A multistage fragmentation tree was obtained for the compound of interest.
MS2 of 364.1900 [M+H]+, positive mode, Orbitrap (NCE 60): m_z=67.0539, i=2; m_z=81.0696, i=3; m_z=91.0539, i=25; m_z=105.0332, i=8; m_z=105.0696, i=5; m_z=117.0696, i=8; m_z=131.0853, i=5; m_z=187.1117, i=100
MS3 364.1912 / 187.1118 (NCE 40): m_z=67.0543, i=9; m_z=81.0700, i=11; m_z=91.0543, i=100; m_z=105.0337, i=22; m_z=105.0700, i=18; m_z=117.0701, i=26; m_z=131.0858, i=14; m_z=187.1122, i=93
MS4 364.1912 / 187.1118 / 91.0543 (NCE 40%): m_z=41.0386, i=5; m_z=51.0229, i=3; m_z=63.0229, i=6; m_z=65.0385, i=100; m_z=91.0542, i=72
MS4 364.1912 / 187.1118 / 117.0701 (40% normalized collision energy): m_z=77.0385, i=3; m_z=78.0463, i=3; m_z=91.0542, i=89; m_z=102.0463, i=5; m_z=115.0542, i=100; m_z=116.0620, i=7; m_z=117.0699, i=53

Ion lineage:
C23H26NO3+, minus C10H11NO2 gives C13H15O+, minus C6H8O gives C7H7+
C23H26NO3+, minus C10H11NO2 gives C13H15O+, minus C4H6O gives C9H9+
Question: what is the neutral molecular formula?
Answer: C23H25NO3
Question: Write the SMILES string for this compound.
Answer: N1C(=O)C(O)(CC(=O)c2ccc(C3CCCCC3)cc2)c2cc(C)ccc21
Question: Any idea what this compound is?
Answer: 3-[2-(4-cyclohexylphenyl)-2-oxoethyl]-3-hydroxy-5-methyl-1,3-dihydro-2H-indol-2-one
